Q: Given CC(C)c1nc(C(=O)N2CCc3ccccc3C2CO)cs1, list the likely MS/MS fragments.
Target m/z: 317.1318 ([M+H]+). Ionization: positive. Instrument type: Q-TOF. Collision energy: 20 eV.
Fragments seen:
119.0862 3 C9H11+
129.0708 4 C10H9+
146.0973 85 C10H12N+
147.0813 2 C10H11O+
154.0330 62 C7H8NOS+
299.1217 100 C17H19N2OS+
317.1322 25 C17H21N2O2S+
Ion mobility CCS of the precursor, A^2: 174.3
